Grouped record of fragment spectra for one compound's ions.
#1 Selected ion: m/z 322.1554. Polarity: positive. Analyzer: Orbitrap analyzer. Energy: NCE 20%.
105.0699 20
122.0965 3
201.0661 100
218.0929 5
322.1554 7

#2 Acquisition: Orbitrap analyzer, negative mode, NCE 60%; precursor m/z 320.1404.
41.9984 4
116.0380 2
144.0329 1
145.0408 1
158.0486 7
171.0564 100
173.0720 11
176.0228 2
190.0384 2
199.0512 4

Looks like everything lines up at 321.1481 from 322.1554 as [M+H]+, 321.1477 from 320.1404 as [M-H]- neutral.
Best-fit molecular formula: C19H19N3O2. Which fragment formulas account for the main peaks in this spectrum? from the [M+H]+ precursor, 218.0929 C11H12N3O2+, 201.0661 C11H9N2O2+, 122.0965 C8H12N+, 105.0699 C8H9+. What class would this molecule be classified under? Organoheterocyclic compounds > Diazanaphthalenes > Benzodiazines. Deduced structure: CC(NC(=O)CCc1nc2ccccc2c(=O)[nH]1)c1ccccc1.
